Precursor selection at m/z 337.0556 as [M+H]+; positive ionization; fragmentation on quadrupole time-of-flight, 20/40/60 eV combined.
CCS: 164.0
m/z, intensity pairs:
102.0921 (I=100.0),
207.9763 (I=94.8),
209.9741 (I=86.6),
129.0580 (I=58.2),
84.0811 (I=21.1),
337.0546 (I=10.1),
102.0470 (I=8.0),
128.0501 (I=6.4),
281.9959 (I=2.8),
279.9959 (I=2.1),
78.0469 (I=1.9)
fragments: 207.9763 C9H7BrN+; 129.0580 C9H7N+; 128.0501 C9H6N+; 102.0921 C5H12NO+; 84.0811 C5H10N+
formula: C15H17BrN2O2
groups: amide, alcohol, benzene ring, indole, aryl bromide
name: 2-(4-bromo-1H-indol-3-yl)-N-cyclopropyl-N-(2-hydroxyethyl)acetamide
smiles: c1(CC(=O)N(CCO)C2CC2)c[nH]c2cccc(Br)c12
